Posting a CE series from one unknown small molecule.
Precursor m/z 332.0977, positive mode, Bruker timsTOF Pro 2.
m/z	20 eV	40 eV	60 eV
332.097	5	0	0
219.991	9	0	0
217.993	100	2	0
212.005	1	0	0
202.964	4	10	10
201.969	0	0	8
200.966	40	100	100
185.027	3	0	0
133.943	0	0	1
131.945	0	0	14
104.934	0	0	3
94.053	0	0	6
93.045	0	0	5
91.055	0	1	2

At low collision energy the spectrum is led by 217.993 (C6H9BrN3O+); at high energy, 200.966 (C6H6BrN2O+) takes over.
adduct	[M+H]+
fragments	217.993 C6H9BrN3O+; 200.966 C6H6BrN2O+
formula	C13H22BrN3O2
smiles	N(C(=O)c1nn(C)c(C)c1Br)C(C)(C)C(C)(C)CO
